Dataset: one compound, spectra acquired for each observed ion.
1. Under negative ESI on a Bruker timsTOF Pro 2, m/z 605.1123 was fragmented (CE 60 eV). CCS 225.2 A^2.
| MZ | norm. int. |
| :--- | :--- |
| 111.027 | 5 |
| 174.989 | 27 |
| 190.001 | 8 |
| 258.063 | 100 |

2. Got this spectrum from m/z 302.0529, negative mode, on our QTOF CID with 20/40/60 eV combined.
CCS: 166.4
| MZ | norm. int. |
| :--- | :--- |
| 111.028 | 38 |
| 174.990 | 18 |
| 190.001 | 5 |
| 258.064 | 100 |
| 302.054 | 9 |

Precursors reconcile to 303.0598 from 605.1123 as [2M-H]-, 303.0602 from 302.0529 as [M-H]-.
1. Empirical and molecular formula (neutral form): C12H17NO4S2
2. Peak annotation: from the [2M-H]- precursor, 258.063 C11H16NO2S2-; 190.001 C6H8NO2S2-; 174.989 C6H7O2S2-; 111.027 C6H7S-
3. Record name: rac-(3R,4R)-1-[(5-ethylthiophen-2-yl)sulfonyl]-4-methylpyrrolidine-3-carboxylic acid
4. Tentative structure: O=S(=O)(c1ccc(CC)s1)N1CC(C)C(C(=O)O)C1
